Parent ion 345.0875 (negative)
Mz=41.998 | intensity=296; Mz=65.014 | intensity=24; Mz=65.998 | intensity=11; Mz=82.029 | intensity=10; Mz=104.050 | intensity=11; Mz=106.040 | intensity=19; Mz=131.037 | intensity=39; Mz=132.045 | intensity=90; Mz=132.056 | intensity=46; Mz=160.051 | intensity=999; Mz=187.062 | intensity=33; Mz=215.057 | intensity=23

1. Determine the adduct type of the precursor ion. [M-H]-
2. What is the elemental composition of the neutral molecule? C15H15ClN6O2
3. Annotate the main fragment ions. 160.051 C8H6N3O-, 132.056 C7H6N3-, 131.037 C6H3N4-, 41.998 CNO-
4. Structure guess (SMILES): n1c(C(=O)N2CCc3nc4cc[nH]n4c(=O)c3C2)c(Cl)cn1CC
5. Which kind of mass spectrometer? Orbitrap ID-X
6. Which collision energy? NCE 60%
